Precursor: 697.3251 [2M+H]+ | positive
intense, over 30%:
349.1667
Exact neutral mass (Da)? 348.1586. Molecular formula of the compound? C20H20N4O2. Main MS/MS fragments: 349.1667 C20H21N4O2+. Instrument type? Bruker timsTOF Pro 2. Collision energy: 20 eV. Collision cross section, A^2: 264.6.
